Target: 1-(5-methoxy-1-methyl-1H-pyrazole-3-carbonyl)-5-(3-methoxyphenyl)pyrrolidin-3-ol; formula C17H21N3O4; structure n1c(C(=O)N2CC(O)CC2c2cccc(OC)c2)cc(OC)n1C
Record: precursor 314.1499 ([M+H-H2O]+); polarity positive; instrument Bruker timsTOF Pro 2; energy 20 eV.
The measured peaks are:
114.092: I = 15 | 139.049: I = 100 C6H7N2O2+ | 139.053: I = 27 | 144.057: I = 16 C8H6N3+ |
156.078: I = 20 C6H10N3O2+ | 159.081: I = 53 C11H11O+ | 314.150: I = 4 C17H20N3O3+
